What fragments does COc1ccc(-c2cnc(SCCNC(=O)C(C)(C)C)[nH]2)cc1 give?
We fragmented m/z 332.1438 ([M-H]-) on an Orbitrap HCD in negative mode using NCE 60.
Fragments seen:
Abundant (>30%): 190.0195 [C9H6N2OS-]; 189.0116 [C9H5N2OS-]
Less abundant (5-30%): 118.0290; 57.9750; 162.0008; 100.0760 [C5H10NO-]
Low abundance (<5%): 216.0354 [C11H8N2OS-]; 41.9979 [CNO-]
